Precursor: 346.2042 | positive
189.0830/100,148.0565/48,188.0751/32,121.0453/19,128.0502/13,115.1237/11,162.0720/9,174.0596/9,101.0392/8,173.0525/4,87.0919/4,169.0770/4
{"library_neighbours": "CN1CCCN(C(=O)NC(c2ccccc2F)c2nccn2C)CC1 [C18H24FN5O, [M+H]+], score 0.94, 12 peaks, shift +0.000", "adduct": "[M+H]+", "candidate_formulas": "C20H28ClN3 (-0.7 ppm), C18H24FN5O (+1.3 ppm), C11H29FN5O4P (+8.1 ppm), C18H29F2NOS (+9.1 ppm); 27 CHNOPSFCl formulas within 10 ppm", "formula": "C18H24FN5O", "precursor_ion": "C18H25FN5O+", "smiles": "CN1CCCN(C(=O)NC(c2cccc(F)c2)c2nccn2C)CC1", "instrument": "Bruker timsTOF Pro 2", "collision_energy": "60 eV", "ccs": "178.1"}
